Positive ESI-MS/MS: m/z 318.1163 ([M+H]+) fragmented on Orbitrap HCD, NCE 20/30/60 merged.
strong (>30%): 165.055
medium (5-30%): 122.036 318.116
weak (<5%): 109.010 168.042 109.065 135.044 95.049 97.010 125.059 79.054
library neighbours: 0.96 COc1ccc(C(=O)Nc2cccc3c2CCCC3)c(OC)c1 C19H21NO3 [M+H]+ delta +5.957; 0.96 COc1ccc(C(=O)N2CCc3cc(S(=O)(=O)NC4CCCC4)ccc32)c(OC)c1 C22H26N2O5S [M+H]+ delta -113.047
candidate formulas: C10H25ClN3O2PS (-1.1 ppm), C17H19NO3S (+1.4 ppm), C15H21F2NS2 (+2.1 ppm), C12H20ClN5OS (+4.1 ppm), C13H18F2N3O2P (-4.6 ppm); 23 CHNOPSFCl formulas within 5 ppm
formula: C17H19NO3S
fragments: 165.055 C9H9O3+; 122.036 C7H6O2+; 109.010 C6H5S+
smiles: COc1ccc(C(=O)NCC2(c3ccsc3)CC2)c(OC)c1
